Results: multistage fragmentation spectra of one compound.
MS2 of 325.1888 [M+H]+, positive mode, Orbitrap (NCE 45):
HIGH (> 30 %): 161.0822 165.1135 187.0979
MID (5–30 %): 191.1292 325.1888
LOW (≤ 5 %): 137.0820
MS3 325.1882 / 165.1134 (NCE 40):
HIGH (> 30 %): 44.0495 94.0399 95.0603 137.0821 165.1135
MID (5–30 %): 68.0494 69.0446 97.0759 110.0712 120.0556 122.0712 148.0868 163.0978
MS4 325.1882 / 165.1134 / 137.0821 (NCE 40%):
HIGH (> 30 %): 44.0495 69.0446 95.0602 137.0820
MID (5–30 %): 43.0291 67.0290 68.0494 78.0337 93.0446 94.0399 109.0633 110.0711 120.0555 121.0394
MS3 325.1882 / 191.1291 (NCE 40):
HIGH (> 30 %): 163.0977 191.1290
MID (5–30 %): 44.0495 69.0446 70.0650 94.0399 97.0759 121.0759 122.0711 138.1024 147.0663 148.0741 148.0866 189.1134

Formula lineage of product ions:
C16H21N8+, minus C8H8N4 gives C8H13N4+, minus C2H4 gives C6H9N4+
C16H21N8+, minus C6H6N4 gives C10H15N4+
{"formula": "C16H20N8", "smiles": "CCNc1nccc(N2CCN(c3nccn4nccc34)CC2)n1"}
